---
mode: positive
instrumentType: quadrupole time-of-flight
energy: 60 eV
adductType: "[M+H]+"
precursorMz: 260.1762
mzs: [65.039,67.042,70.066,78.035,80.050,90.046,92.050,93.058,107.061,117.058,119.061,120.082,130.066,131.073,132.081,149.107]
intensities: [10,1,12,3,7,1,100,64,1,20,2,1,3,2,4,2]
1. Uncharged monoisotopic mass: 259.1685
2. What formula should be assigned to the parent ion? C15H22N3O+
3. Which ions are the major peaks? 117.058 C8H7N+; 93.058 C6H7N+; 92.050 C6H6N+; 70.066 C4H8N+; 65.039 C5H5+
4. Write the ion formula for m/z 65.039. C5H5+
5. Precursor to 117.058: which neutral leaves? C7H15N2O
6. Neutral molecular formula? C15H21N3O
7. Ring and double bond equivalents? 7
8. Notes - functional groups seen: amide; secondary amine; pyridine
9. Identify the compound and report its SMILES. O=C(CCNC1CC1)N(Cc1ccccn1)C1CC1
